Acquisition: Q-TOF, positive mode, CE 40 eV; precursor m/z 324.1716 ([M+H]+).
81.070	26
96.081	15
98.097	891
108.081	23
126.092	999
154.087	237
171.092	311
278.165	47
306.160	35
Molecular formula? C19H21N3O2. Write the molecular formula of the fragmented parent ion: C19H22N3O2+. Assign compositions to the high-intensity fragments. 306.160 C19H20N3O+; 278.165 C18H20N3+; 171.092 C11H11N2+; 154.087 C8H12NO2+; 126.092 C7H12NO+; 98.097 C6H12N+. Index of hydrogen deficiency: 11. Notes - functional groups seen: amide, lactam, benzene ring, pyridine. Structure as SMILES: O=C(CN1CCCCCC1=O)Nc1ccc(-c2ccccc2)cn1.
